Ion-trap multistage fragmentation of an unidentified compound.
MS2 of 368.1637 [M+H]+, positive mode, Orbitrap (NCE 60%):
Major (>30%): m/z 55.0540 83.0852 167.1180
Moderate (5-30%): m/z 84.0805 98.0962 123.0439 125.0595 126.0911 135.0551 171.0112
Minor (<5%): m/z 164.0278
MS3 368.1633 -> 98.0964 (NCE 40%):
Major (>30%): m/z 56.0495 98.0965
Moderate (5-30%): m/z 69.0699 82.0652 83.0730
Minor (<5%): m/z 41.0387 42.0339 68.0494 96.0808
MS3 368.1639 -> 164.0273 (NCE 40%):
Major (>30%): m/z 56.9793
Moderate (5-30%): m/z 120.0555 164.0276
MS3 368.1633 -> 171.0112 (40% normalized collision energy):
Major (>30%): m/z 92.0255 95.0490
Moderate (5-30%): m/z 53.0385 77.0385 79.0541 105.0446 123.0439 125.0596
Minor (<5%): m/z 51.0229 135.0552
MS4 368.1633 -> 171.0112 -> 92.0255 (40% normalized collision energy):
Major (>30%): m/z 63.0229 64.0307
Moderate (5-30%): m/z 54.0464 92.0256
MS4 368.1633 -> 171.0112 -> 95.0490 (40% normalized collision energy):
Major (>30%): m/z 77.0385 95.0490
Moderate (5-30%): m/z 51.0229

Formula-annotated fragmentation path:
C17H26N3O4S+ -(C11H14N2O4S)-> C6H12N+
C17H26N3O4S+ -(C10H19N3O)-> C7H7O3S+ -(CH3O2S)-> C6H4O+
C17H26N3O4S+ -(C10H19N3O)-> C7H7O3S+ -(CO2S)-> C6H7O+
1. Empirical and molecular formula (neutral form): C17H25N3O4S
2. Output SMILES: COc1ccc(S(=O)(=O)N2CC(NC(=O)N3CCC(C)CC3)C2)cc1
